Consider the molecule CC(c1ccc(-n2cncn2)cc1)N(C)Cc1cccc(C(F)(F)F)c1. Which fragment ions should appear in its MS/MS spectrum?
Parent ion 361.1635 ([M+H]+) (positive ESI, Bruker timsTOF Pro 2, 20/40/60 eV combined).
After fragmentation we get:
strong (>30%): 361.164 [C19H20F3N4+] 173.095 [C10H11N3+] 172.088 [C10H10N3+] 131.061
medium (5-30%): 187.098 [C10H11N4+] 145.077 146.076 159.042 [C8H6F3+] 318.124
weak (<5%): 104.063 145.063 [C8H7N3+] 118.065 [C8H8N+] 91.054 [C7H7+]
CCS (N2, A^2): 178.5
